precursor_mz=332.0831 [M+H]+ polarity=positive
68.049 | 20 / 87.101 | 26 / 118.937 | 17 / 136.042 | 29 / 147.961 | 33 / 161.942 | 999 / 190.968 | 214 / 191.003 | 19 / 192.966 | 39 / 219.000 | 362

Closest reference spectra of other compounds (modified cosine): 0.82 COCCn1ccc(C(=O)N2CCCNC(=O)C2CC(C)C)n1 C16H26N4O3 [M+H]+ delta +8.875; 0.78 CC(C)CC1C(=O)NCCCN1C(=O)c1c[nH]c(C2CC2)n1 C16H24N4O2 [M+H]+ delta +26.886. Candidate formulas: C13H18ClN3O3S (+0.3 ppm), C9H8F3N9O2 (+1.6 ppm), C10H18FNO8S (+6.4 ppm); 77 CHNOPSFCl formulas within 10 ppm. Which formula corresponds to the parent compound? C13H18ClN3O3S. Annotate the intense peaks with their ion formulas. 219.000 C7H8ClN2O2S+, 190.968 C5H4ClN2O2S+, 161.942 C4HClNO2S+, 147.961 C4H3ClNOS+. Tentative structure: CC(C)CC1C(=O)NCCCN1C(=O)c1snc(O)c1Cl. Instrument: Bruker timsTOF Pro 2. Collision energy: 40 eV. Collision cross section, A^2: 172.8.
